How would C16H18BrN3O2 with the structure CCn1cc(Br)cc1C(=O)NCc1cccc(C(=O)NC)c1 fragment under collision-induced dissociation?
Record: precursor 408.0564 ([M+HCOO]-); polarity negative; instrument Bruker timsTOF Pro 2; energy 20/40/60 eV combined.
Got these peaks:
78.9187 (3), 132.0446 (2), 143.9454 (21), 161.0716 (3), 189.0666 (25), 334.0179 (23), 362.0508 (100)
